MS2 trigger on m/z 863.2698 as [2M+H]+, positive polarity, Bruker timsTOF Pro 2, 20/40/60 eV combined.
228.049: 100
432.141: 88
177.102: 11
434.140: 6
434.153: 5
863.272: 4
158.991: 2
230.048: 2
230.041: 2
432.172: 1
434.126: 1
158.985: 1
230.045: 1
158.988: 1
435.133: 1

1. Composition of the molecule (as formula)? C21H22FN3O4S
2. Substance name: 1-(4-fluorobenzenesulfonyl)-N-[3-(2-oxopyrrolidin-1-yl)phenyl]pyrrolidine-2-carboxamide
3. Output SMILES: c1cc(F)ccc1S(=O)(=O)N1CCCC1C(=O)Nc1cccc(N2CCCC2=O)c1
